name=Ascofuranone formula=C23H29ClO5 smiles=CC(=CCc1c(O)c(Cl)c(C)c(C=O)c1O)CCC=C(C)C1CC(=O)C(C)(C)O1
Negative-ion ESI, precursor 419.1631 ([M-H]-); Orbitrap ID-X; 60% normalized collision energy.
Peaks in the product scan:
201.0553 | 1.00; 197.0007 | 0.88; 215.0706 | 0.30; 216.0788 | 0.30; 187.0398 | 0.18; 209.0006 | 0.18; 333.1249 | 0.14; 187.0761 | 0.14; 173.0607 | 0.14; 169.0061 | 0.07; 237.0321 | 0.06; 174.0323 | 0.06; 175.0394 | 0.05; 188.0839 | 0.05
